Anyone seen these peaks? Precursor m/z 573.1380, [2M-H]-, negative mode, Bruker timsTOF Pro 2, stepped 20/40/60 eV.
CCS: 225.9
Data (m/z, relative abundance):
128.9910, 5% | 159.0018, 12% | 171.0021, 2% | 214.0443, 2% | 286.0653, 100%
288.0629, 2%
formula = C13H15ClFNO3
fragments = 286.0653 C13H14ClFNO3-, 159.0018 C7H5ClFO-, 128.9910 C6H3ClF-
groups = carboxylic acid; tertiary amine; benzene ring; morpholine; aryl fluoride; aryl chloride
name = 3-[2-(3-chloro-4-fluorophenyl)morpholin-4-yl]propanoic acid
smiles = C(=O)(O)CCN1CCOC(c2ccc(F)c(Cl)c2)C1
